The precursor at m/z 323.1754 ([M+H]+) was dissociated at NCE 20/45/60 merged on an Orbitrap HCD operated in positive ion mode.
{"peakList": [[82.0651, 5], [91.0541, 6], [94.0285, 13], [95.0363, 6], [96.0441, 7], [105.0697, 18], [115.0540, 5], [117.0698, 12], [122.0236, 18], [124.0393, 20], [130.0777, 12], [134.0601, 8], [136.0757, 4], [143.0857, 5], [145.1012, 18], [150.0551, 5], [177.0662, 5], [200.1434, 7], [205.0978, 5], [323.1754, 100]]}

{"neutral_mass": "322.1681", "formula": "C20H22N2O2", "precursor_ion": "C20H23N2O2+", "diagnostic_ions": "91.0541 = benzyl/tropylium", "groups": "amide, benzene ring, pyridine", "smiles": "Cc1ccccc1C1CC(N(C(=O)c2cncc(O)c2)C2CC2)C1"}
